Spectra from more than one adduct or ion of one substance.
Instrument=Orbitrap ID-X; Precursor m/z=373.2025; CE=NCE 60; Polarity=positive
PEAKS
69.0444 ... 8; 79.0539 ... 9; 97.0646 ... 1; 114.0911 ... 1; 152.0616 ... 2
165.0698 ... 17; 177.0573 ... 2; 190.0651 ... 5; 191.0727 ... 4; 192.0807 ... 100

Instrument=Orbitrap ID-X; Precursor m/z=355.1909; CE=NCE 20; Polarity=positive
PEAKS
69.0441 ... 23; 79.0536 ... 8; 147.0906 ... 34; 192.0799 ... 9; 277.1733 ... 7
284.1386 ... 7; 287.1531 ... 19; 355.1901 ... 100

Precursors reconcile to 372.1952 from 373.2025 as [M+H]+, 372.1942 from 355.1909 as [M+H-H2O]+.
Which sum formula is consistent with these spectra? C23H24N4O
Annotate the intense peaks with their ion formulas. from the [M+H]+ precursor, 192.0807 C14H10N+; 190.0651 C14H8N+; 165.0698 C13H9+; 79.0539 C6H7+; 69.0444 C3H5N2+
Structure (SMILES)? N#Cc1ccccc1-c1ccc(CNC2CC(Cn3cccn3)CC2O)cc1
